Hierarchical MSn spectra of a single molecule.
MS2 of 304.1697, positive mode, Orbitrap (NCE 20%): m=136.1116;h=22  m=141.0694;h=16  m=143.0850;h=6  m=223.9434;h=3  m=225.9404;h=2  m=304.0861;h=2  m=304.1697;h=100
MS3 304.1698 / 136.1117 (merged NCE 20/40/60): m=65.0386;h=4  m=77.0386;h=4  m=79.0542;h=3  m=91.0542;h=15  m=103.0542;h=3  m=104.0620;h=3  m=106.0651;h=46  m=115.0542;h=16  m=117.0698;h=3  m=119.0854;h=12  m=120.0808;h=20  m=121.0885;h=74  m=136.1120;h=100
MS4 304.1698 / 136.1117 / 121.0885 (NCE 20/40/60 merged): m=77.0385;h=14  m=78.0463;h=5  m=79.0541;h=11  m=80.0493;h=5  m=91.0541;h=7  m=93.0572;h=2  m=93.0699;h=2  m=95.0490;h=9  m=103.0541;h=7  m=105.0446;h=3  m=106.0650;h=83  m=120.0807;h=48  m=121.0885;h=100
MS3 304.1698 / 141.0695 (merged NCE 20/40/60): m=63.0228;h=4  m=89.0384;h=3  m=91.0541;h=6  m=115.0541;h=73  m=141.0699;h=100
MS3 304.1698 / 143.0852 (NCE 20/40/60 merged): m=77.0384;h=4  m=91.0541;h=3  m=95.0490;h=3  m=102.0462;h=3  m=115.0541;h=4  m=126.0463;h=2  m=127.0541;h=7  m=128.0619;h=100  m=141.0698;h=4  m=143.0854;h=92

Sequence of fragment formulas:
C21H22NO+, minus C12H8O gives C9H14N+, minus CH3 gives C8H11N+
C21H22NO+, minus C10H13NO gives C11H9+
C21H22NO+, minus C10H11NO gives C11H11+
Question: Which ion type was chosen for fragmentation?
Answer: [M+H]+
Question: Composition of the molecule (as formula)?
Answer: C21H21NO
Question: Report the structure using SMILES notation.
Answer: Cc1cc(C)c(NC(=O)Cc2cccc3ccccc23)c(C)c1
